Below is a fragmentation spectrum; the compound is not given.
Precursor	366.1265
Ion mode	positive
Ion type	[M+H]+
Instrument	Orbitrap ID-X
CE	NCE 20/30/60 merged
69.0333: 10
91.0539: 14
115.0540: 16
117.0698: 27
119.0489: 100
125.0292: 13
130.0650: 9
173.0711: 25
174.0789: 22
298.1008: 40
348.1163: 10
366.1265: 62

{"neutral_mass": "365.1198", "fragments": "348.1163 C20H18N3OS+, 298.1008 C16H16N3OS+, 174.0789 C10H10N2O+, 173.0711 C10H9N2O+, 130.0650 C9H8N+, 125.0292 C6H7NS+, 91.0539 C7H7+, 69.0333 C4H5O+", "formula": "C20H19N3O2S", "groups": "amide; thioether; benzene ring", "name": "N-[4-({[5-(2-METHYLPHENYL)-1,3,4-OXADIAZOL-2-YL]METHYL}SULFANYL)PHENYL]CYCLOPROPANECARBOXAMIDE", "smiles": "Cc1ccccc1-c1nnc(CSc2ccc(NC(=O)C3CC3)cc2)o1"}
